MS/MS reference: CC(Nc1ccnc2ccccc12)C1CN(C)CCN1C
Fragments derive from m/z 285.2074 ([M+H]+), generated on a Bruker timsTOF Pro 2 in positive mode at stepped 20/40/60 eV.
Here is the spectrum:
mz         norm. int.
=====================
70.065     8
72.081     8
82.065     6
83.072     5
84.080     22
96.081     10
97.076     3
98.095     28
110.096    3
112.100    7
113.107    9
130.065    15
141.139    57
145.076    3
171.092    2
173.107    5
285.208    100
